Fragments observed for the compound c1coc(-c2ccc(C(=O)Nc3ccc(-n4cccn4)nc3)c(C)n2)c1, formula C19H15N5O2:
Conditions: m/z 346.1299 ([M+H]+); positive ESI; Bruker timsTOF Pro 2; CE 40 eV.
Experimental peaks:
LARGE: 158.061 [C10H8NO+] 186.056 [C11H8NO2+]
MEDIUM: 103.054 130.066 [C9H8N+] 131.058 160.075 [C10H10NO+] 161.082 [C8H9N4+] 278.092 [C16H12N3O2+] 346.130 [C19H16N5O2+]
SMALL: 117.058 [C8H7N+] 132.081 [C9H10N+] 140.050 [C10H6N+] 162.067 250.098 [C15H12N3O+]
CCS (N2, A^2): 187.8
